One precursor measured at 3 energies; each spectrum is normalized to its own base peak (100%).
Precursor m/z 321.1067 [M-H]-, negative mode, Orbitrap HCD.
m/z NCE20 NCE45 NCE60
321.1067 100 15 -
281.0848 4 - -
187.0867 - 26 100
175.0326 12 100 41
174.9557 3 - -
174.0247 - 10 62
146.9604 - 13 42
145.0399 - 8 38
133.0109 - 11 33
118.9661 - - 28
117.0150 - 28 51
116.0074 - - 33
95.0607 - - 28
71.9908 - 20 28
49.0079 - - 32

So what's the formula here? C19H18N2OS
Structure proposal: CCC(C(=O)Nc1nc(-c2ccccc2)cs1)c1ccccc1
